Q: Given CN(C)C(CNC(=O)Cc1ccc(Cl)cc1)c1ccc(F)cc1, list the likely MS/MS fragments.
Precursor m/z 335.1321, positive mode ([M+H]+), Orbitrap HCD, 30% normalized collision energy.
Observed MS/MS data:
46.065 4 C2H8N+
125.015 12
138.071 100 C8H9FN+
290.074 13 C16H14ClFNO+
